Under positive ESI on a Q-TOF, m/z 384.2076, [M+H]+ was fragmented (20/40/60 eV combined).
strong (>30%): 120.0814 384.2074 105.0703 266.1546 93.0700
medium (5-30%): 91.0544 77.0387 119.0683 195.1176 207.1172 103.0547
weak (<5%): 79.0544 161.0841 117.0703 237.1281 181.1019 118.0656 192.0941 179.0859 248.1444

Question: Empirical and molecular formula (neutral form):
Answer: C25H25N3O
Question: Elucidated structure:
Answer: c1cccc2ncn(Cc3ccc(CNC(=O)CC(C)c4ccccc4)cc3)c12
Question: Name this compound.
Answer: N-({4-[(1H-1,3-benzodiazol-1-yl)methyl]phenyl}methyl)-3-phenylbutanamide
